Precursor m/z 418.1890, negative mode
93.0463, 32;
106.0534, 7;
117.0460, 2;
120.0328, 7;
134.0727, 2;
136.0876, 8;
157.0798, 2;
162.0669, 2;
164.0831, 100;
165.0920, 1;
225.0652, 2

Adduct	[M-H]-
Formula	C23H25N5O3
Fragments	164.0831 C8H10N3O-, 136.0876 C7H10N3-, 106.0534 C6H6N2-, 93.0463 C5H5N2-
Smiles	CN(C)C(=O)c1ccnc(NC(=O)C2CCOC2c2ccnn2Cc2ccccc2)c1
Instrument	Bruker timsTOF Pro 2
Collision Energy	60 eV
Ccs	205.2
